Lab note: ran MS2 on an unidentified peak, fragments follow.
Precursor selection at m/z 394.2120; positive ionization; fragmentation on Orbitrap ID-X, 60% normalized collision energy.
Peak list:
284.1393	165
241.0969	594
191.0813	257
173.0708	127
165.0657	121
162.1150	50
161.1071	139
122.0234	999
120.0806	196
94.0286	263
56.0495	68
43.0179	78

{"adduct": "[M+H]+", "formula": "C23H27N3O3", "smiles": "CC(=O)c1ccc(N2CCN(C(=O)c3ccnc(OC4CCCC4)c3)CC2)cc1"}
